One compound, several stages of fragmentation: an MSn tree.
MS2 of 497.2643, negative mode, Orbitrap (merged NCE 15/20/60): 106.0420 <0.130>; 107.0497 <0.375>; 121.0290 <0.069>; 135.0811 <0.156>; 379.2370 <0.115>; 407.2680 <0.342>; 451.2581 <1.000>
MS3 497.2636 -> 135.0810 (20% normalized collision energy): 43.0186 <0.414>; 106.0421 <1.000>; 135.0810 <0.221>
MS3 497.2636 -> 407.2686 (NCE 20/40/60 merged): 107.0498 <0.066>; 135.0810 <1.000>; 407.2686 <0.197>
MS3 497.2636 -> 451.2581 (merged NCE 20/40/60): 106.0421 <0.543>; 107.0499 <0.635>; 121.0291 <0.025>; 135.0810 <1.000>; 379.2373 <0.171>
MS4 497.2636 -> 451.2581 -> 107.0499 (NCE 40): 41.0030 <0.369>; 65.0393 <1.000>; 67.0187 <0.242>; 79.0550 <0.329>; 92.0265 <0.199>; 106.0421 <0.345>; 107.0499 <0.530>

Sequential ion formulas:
C28H37N2O6- -(C19H26N2O5)-> C9H11O-
C28H37N2O6- -(C2H2O4)-> C26H35N2O2-
C28H37N2O6- -(CH2O2)-> C27H35N2O4- -(C20H28N2O3)-> C7H7O-
adduct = [M+HCOO]-
formula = C27H36N2O4
class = Piperidines / Phenylpiperidines
np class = Terpenoids; Diterpenoids; Abietane diterpenoids
name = Repaglinide
smiles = CCOc1cc(CC(=O)NC(CC(C)C)c2ccccc2N2CCCCC2)ccc1C(=O)O
reported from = Salvia regla
